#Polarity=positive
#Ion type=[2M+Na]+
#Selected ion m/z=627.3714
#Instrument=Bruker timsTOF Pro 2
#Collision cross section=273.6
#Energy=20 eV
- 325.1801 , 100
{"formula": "C17H23FN4", "fragments": "325.1801 C17H23FN4Na+"}
